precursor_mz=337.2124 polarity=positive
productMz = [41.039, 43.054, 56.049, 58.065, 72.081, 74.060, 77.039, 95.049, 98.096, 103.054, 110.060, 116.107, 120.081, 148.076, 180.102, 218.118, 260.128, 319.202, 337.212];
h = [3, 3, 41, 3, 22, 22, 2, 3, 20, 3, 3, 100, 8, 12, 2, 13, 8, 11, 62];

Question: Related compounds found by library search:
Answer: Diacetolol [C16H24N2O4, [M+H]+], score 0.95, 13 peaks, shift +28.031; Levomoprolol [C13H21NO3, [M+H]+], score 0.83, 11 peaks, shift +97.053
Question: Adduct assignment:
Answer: [M+H]+
Question: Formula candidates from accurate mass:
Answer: C18H28N2O4 (+0.6 ppm), C21H27F3 (-4.1 ppm), C19H29FN2S (+4.7 ppm); 13 CHNOPSFCl formulas within 5 ppm
Question: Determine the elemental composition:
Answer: C18H28N2O4
Question: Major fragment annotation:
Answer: 116.107 C6H14NO+; 72.081 C4H10N+; 56.049 C3H6N+
Question: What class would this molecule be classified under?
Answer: Organooxygen compounds / Carbonyl compounds
Question: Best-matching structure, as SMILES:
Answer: CCCC(=O)Nc1ccc(OCC(O)CNC(C)C)c(C(C)=O)c1
Question: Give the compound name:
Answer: acebutolol
Question: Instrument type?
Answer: Orbitrap ID-X, MSn scans merged into one pseudo-MS2
Question: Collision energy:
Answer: NCE 20/30/40/45/60 merged
